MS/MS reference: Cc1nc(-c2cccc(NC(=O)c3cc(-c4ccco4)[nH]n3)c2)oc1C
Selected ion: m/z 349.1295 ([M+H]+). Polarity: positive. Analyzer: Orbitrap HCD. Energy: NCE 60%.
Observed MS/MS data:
major at m/z 105.034 [C7H5O+],179.045,189.103 [C11H13N2O+].
moderate at m/z 51.023 [C4H3+],77.039 [C6H5+],95.049,105.045 [C6H5N2+],106.029,119.061 [C7H7N2+],120.045 [C7H6NO+],133.040 [C7H5N2O+],146.084 [C9H10N2+],161.035 [C8H5N2O2+].
minor at m/z 65.039,68.026 [C4H4O+],78.034 [C5H4N+],118.029 [C7H4NO+],151.050.
